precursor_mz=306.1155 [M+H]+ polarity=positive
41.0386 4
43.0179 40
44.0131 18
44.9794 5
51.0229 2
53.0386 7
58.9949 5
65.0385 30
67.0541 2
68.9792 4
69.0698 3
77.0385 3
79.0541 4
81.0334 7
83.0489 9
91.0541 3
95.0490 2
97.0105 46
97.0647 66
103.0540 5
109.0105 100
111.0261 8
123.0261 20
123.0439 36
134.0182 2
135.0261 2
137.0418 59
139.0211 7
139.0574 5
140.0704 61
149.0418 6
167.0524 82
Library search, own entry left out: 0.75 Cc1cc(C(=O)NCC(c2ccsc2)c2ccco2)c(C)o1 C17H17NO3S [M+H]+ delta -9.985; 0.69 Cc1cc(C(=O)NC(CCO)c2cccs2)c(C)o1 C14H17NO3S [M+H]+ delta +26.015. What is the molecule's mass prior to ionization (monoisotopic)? 305.1086. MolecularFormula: C16H19NO3S. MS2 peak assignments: 167.0524 C9H11OS+, 140.0704 C7H10NO2+, 137.0418 C8H9S+, 123.0439 C7H7O2+, 109.0105 C6H5S+, 97.0647 C6H9O+, 97.0105 C5H5S+, 43.0179 C2H3O+. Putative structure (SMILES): Cc1cc(C(=O)NC2(c3cccs3)CCOCC2)c(C)o1. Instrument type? Orbitrap ID-X, MSn scans merged into one pseudo-MS2. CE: merged NCE 15/20/40/60.
